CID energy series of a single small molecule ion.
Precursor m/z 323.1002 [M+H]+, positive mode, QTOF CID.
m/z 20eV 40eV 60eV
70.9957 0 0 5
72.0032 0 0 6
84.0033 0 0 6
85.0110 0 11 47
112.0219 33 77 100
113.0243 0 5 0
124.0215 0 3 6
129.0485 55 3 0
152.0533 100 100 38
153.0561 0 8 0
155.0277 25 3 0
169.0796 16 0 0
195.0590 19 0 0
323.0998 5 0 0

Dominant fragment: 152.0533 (C8H10NS+) at low energy, 112.0219 (C5H6NS+) at high energy.
{"fragments": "195.0590 C9H11N2OS+; 169.0796 C8H13N2S+; 155.0277 C6H7N2OS+; 152.0533 C8H10NS+; 129.0485 C5H9N2S+; 112.0219 C5H6NS+", "formula": "C14H18N4OS2", "smiles": "c1sc(C2CC2)nc1C(C)NC(=O)NCc1ncc(C)s1"}
